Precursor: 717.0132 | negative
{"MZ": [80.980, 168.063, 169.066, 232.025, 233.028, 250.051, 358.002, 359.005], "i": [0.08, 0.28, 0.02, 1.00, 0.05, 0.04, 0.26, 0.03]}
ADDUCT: [2M-H]-
FORMULA: C14H11F2NO4S2
NAME: 5-[(6,7-difluoro-1,2,3,4-tetrahydroquinolin-1-yl)sulfonyl]thiophene-3-carboxylic acid
SMILES: O=C(O)c1csc(S(=O)(=O)N2CCCc3cc(F)c(F)cc32)c1
INSTRUMENT: Bruker timsTOF Pro 2
COLLISION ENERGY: 40 eV
CCS: 238.2
